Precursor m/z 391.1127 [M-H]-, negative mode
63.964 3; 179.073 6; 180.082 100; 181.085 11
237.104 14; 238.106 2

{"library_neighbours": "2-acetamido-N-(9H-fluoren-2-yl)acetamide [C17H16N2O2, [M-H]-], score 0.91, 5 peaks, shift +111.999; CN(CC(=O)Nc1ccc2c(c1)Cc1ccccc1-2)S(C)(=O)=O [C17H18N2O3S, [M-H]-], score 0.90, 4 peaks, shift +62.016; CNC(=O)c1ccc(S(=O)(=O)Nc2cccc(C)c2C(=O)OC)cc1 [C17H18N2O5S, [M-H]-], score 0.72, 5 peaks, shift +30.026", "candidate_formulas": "C13H22FN6O3PS (+1.0 ppm), C22H20N2O3S (+1.3 ppm), C19H16N6O4 (-8.5 ppm); 164 CHNOPSFCl formulas within 10 ppm", "formula": "C22H20N2O3S", "precursor_ion": "C22H19N2O3S-", "smiles": "O=C(CNS(=O)(=O)Cc1ccccc1)Nc1ccc2c(c1)Cc1ccccc1-2", "instrument": "Bruker timsTOF Pro 2", "collision_energy": "60 eV", "ccs": "201.1"}
